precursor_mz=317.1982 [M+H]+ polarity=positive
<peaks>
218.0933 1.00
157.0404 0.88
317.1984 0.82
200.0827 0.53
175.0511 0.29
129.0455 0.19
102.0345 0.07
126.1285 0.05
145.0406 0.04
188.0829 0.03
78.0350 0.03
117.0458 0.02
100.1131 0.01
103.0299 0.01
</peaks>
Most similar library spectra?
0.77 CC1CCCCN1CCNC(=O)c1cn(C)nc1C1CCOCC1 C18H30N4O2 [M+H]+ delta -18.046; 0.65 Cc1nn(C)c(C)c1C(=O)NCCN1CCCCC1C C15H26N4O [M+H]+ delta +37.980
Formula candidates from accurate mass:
C12H27F3N4S (+0.2 ppm), C8H26FN8O2P (+2.8 ppm), C17H24N4O2 (+3.2 ppm), C12H25ClN8 (+5.9 ppm); 19 CHNOPSFCl formulas within 10 ppm
Chemical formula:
C17H24N4O2
Annotate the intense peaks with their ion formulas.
218.0933 C11H12N3O2+, 200.0827 C11H10N3O+, 157.0404 C9H5N2O+
Total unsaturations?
8
Present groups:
amide; alcohol; tertiary amine; benzene ring; pyrrolidine; imidazole
Proposed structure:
CC1(C)CCN(CCNC(=O)c2ccc3[nH]c(CO)nc3c2)C1
Assigned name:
N-[2-(3,3-dimethylpyrrolidin-1-yl)ethyl]-2-(hydroxymethyl)-1H-1,3-benzodiazole-5-carboxamide
Instrument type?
Bruker timsTOF Pro 2
Energy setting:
stepped 20/40/60 eV
Collision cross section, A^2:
183.5
